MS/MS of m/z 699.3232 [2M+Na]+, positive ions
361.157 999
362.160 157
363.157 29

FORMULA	C17H26N2O3S
RDBE	6
INSTRUMENT	Bruker timsTOF Pro 2
COLLISION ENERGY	20/40/60 eV combined
CCS	254.7
